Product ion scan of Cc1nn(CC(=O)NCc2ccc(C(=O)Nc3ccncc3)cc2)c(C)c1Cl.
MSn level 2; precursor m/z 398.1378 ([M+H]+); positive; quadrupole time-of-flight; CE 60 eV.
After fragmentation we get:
<peak_mz>91.054 96.045 104.050 118.065 131.049 132.045 146.060 183.092</peak_mz>
<relInt>37 40 29 58 59 46 100 26</relInt>
